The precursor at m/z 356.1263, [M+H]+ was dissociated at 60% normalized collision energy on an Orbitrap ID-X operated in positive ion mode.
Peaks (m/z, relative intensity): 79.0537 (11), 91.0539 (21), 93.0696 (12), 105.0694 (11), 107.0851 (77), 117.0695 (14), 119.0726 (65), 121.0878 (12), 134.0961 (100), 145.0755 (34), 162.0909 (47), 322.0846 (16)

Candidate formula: C18H18ClN5O
Rings/DBs: 12
SMILES: Cc1nc(C(C)C)ccc1C(=O)Nc1ccn(-c2ncccc2Cl)n1
